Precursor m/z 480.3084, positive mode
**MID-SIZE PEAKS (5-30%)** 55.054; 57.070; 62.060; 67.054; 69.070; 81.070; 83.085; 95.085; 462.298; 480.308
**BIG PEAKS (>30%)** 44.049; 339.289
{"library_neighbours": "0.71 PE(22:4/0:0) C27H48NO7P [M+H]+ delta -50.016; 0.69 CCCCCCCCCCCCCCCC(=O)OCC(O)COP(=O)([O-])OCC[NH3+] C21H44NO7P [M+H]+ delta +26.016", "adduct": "[M+H]+", "formula": "C23H46NO7P", "diagnostic_ions": "57.070 = butyl cation", "class": "Glycerophospholipids", "smiles": "CCCCCCCCC=CCCCCCCCC(=O)OCC(O)COP(=O)(O)OCCN", "name": "LPE 18:1", "instrument": "Orbitrap ID-X, MSn scans merged into one pseudo-MS2", "collision_energy": "NCE 15/20/40/60 merged"}
